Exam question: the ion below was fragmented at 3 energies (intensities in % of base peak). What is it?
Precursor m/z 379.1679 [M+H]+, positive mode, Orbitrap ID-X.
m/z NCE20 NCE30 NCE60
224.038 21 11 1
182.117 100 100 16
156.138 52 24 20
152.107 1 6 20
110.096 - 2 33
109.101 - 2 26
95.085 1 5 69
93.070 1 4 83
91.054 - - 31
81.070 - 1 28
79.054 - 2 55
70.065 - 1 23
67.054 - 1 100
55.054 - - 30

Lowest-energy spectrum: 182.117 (C10H16NO2+) on top. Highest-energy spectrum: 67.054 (C5H7+) on top.
1. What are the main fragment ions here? 224.038 C10H10NO3S+; 182.117 C10H16NO2+; 156.138 C9H18NO+; 152.107 C9H14NO+; 110.096 C7H12N+; 109.101 C8H13+; 95.085 C7H11+; 93.070 C7H9+
2. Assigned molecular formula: C19H26N2O4S
3. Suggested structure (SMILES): CSc1cc2c(cc1NC(=O)N1CCC(C3CCOCC3)C1)OCCO2
